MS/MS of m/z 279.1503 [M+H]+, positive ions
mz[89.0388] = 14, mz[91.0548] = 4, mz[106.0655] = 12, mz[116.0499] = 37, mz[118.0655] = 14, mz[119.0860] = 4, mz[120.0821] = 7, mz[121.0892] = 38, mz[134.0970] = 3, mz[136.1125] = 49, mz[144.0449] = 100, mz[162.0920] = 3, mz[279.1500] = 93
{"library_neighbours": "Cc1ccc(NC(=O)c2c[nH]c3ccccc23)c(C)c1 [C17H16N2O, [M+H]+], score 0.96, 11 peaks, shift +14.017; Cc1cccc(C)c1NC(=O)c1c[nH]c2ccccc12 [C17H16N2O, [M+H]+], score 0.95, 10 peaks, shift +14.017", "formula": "C18H18N2O", "rdbe": "11", "smiles": "Cc1cc(C)c(NC(=O)c2c[nH]c3ccccc23)c(C)c1", "name": "N-(2,4,6-trimethylphenyl)-1H-indole-3-carboxamide", "instrument": "Bruker timsTOF Pro 2", "collision_energy": "20/40/60 eV combined"}
